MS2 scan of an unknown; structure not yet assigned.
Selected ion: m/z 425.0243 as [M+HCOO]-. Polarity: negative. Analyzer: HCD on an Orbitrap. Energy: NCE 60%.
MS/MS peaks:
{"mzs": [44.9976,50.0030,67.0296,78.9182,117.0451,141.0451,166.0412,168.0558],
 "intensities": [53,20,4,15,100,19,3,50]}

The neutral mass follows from [M+HCOO]- as 425.0243 - 44.9982 = 380.0261 Da.
Elemental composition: C18H13BrN4O, -3.1 ppm, RDBE 14.
Fragment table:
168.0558 C10H6N3-, loss of C9H8BrNO3
141.0451 C9H5N2-, loss of C10H9BrN2O3
78.9182 Br-, loss of C19H14N4O3; bromide
67.0296 C3H3N2-, loss of C16H11BrN2O3
50.0030 C3N-, loss of C16H14BrN3O3
Cleaved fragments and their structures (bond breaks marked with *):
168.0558 *c1cn(-c2ccc(C#N)cc2)cn1
141.0451 *c1ccc(-n2cnc(*)c2)cc1
67.0296 *c1cn(*)cn1
Result: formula C18H13BrN4O, SMILES Cc1cc(NC(=O)c2cn(-c3ccc(C#N)cc3)cn2)ccc1Br
